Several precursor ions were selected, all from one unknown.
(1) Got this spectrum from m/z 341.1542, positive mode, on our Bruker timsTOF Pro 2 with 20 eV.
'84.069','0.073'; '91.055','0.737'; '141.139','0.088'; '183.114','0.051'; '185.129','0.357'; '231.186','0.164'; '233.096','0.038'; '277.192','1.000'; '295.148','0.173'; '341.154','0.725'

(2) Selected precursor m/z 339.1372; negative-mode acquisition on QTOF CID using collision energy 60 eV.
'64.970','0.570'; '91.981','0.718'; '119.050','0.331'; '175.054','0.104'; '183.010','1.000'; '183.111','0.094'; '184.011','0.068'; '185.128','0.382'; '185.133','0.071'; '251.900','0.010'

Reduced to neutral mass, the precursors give 340.1469 from 341.1542 as [M+H]+, 340.1445 from 339.1372 as [M-H]-.
Deduce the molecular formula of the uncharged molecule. C16H24N2O4S
Major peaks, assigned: from the [M-H]- precursor, 185.128 C9H17N2O2-, 175.054 C6H11N2O2S-, 91.981 CH2NO2S-, 64.970 HO2S-
Canonical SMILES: CCCC(C(=O)O)N1CCN(S(=O)(=O)Cc2ccccc2)CC1
